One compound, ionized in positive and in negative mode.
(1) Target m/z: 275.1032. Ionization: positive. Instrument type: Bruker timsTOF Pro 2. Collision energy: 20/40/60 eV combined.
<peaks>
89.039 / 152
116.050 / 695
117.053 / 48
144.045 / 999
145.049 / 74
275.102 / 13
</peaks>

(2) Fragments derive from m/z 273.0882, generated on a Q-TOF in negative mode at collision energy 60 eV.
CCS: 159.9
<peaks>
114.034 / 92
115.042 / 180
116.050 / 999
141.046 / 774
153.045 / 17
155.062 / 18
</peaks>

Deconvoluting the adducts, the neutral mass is 274.0959 from 275.1032 as [M+H]+; 274.0955 from 273.0882 as [M-H]-.
1. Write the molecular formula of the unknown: C14H14N2O4
2. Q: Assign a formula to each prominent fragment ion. from the [M+H]+ precursor, 144.045 C9H6NO+; 116.050 C8H6N+
3. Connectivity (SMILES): O=C(O)C1CN(C(=O)c2cccc3cc[nH]c23)CCO1
